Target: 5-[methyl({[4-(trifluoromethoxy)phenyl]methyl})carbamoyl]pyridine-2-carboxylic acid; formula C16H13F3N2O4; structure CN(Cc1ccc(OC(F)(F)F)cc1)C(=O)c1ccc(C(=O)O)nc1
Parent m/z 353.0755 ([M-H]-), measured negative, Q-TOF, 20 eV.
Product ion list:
84.991 | 0.14 <CF3O-> / 134.048 | 0.07 <C7H6N2O-> / 252.064 | 0.03 / 309.086 | 1.00 <C15H12F3N2O2-> / 353.076 | 0.45 <C16H12F3N2O4->
